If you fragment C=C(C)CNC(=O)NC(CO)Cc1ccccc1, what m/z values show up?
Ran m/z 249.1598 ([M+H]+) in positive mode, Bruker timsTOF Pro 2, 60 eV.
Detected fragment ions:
91.054 | 100 / 115.055 | 13 / 117.070 | 8 / 65.039 | 6 / 77.039 | 3 / 103.054 | 3 / 105.070 | 3 / 79.054 | 3
